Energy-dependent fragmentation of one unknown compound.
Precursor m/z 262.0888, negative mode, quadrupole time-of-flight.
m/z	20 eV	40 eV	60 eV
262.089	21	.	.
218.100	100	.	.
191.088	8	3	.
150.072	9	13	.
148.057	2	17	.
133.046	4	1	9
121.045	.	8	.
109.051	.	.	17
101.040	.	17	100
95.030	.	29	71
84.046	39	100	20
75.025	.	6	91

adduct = [M-H]-
fragments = 218.100 C13H13FNO-; 150.072 C9H9FN-; 148.057 C9H7FN-; 95.030 C6H4F-; 84.046 C4H6NO-
formula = C14H14FNO3
smiles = O=C(O)C1(C(=O)NC2CC2c2cccc(F)c2)CC1
